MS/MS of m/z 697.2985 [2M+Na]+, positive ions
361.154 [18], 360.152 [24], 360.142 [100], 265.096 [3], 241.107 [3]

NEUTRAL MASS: 337.1539
FORMULA: C18H19N5O2
FRAGMENTS: 265.096 C14H14N2NaO2+
SMILES: C1CN(Cc2nc3ccccc3o2)CCC1C(=O)Nc1ncccn1
INSTRUMENT: Bruker timsTOF Pro 2
COLLISION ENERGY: 20/40/60 eV combined
